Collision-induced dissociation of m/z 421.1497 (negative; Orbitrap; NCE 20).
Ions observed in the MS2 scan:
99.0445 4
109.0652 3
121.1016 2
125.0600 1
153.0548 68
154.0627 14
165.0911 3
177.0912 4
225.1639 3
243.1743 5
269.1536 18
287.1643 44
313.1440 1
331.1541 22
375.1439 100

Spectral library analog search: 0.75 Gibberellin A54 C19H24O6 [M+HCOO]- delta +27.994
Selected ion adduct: [M+HCOO]-
State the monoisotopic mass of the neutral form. 376.1522
Formula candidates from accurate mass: C12H28N2O9S (-0.1 ppm), C20H24O7 (-1.9 ppm), C9H17F5N10O (+2.1 ppm), C13H30ClN2O6P (-4.0 ppm); 55 CHNOPSFCl formulas within 5 ppm
Predicted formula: C20H24O7
Annotated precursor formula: C21H25O9-
Major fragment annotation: 375.1439 C20H23O7-, 331.1541 C19H23O5-, 287.1643 C18H23O3-, 269.1536 C18H21O2-, 243.1743 C17H23O-, 154.0627 C8H10O3-, 153.0548 C8H9O3-, 99.0445 C5H7O2-
RDBE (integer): 9
To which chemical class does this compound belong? Prenol lipids
What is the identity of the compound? Demethoxydeacetoxypseudolaric acid b
Annotation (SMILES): OC(=O)C(C)=CC=CC1(C)OC(=O)C23CC=C(C(=O)O)CCC2(O)C1CC3
